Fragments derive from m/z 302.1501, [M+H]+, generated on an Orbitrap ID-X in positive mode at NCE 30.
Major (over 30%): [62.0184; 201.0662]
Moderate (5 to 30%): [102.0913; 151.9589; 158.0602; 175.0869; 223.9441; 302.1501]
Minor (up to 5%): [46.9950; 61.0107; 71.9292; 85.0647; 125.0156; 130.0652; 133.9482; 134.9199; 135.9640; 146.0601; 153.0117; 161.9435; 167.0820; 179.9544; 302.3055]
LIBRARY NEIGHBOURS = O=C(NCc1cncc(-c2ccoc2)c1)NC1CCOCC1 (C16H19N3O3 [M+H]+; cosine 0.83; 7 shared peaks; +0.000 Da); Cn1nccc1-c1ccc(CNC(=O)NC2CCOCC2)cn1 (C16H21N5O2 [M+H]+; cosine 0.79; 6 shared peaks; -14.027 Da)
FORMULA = C16H19N3O3
FRAGMENTS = 201.0662 C11H9N2O2+; 158.0602 C10H8NO+; 102.0913 C5H12NO+
GROUPS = urea; pyridine; furan
SMILES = c1cnc(-c2ccco2)c(CNC(=O)NC2CCOCC2)c1
